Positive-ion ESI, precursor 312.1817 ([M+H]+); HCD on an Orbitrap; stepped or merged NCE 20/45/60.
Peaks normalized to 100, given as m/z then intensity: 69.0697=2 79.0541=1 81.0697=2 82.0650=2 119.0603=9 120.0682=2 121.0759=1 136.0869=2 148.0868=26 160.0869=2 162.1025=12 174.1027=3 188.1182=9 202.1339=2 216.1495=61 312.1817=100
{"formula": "C17H21N5O", "smiles": "c1cnc(OCC2CCN(c3ccnc(C4CC4)n3)CC2)cn1"}
